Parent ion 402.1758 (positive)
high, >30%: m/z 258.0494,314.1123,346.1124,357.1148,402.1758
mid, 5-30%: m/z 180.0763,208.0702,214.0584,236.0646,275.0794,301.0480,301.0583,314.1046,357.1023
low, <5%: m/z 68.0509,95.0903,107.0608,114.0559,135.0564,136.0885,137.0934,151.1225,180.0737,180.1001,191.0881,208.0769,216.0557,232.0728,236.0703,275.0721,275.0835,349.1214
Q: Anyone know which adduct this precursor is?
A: [M+Na]+
Q: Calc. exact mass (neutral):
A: 379.1856
Q: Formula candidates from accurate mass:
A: C20H24F3N3O (-1.5 ppm), C17H25N5O5 (+2.7 ppm), C17H25F4N3O2 (-4.5 ppm), C18H29F3NO2P (-5.9 ppm), C12H23F2N9O3 (-6.9 ppm); 57 CHNOPSFCl formulas within 10 ppm
Q: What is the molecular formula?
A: C17H25N5O5
Q: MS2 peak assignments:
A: 357.1148 C15H18N4NaO5+, 346.1124 C13H17N5NaO5+, 258.0494 C10H9N3NaO4+
Q: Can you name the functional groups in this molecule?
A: amide; imide; urea; carbamate
Q: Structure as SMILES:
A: CCNC(=O)NC(=O)Cn1nc2c(cc1=O)CN(C(=O)OC(C)(C)C)CC2
Q: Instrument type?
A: Bruker timsTOF Pro 2
Q: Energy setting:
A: 20/40/60 eV combined
Q: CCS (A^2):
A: 206.0
